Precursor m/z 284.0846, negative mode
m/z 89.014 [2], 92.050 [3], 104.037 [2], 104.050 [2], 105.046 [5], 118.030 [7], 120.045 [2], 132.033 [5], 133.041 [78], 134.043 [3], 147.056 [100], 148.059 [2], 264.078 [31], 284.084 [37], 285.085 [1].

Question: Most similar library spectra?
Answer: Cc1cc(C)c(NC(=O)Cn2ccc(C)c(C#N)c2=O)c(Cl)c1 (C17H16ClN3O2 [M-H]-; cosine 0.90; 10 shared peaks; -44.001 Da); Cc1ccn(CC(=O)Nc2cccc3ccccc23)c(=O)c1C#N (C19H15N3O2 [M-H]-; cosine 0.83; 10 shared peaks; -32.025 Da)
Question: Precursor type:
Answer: [M-H]-
Question: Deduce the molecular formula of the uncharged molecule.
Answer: C15H12FN3O2
Question: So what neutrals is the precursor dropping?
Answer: FH (hydrogen fluoride) to 264.078
Question: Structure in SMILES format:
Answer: Cc1ccn(CC(=O)Nc2ccccc2F)c(=O)c1C#N
Question: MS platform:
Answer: Bruker timsTOF Pro 2
Question: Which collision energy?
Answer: 20/40/60 eV combined
Question: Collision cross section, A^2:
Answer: 166.8
